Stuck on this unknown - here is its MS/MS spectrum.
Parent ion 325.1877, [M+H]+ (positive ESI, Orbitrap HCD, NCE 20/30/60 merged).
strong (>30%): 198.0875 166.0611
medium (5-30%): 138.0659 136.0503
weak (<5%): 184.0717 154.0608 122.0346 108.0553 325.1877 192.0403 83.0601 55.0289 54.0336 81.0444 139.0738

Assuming [M+H]+, subtracting the adduct gives 325.1877 - 1.0073 = 324.1804 Da for the neutral.
The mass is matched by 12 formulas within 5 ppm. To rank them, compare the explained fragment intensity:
C15H24N4O4 +2.1 ppm, 54%
C10H25ClN8O2 +4.7 ppm, 50%
C13H26F2N4OS +2.7 ppm, 5%
Scoring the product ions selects C15H24N4O4 (mass error +2.1 ppm, RDBE 6).
Working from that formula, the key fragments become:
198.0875 C8H12N3O3+, loss of C7H13NO
184.0717 C7H10N3O3+, loss of C8H15NO
166.0611 C7H8N3O2+, loss of C8H17NO2
154.0608 C6H8N3O2+, loss of C9H17NO2
138.0659 C6H8N3O+, loss of C9H17NO3
136.0503 C6H6N3O+, loss of C9H19NO3
122.0346 C5H4N3O+, loss of C10H21NO3
Structural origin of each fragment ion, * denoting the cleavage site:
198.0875 *Nc1nc2n(c1C(=O)OC)CCOC2
184.0717 *Nc1nc2n(c1C(=O)O*)CCOC2
138.0659 *Nc1nc2n(c1*)CCOC2
136.0503 *Nc1nc2n(c1*)CCOC2
ID: COC(=O)c1c(NC(=O)NCCCC(C)C)nc2n1CCOC2  FORMULA: C15H24N4O4
